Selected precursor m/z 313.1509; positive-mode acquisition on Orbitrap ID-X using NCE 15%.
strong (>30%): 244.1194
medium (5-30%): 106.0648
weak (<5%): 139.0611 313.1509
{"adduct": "[M+H]+", "formula": "C14H16N8O", "smiles": "O=C(CCCn1cnnn1)Nc1ccc(Cn2cncn2)cc1"}
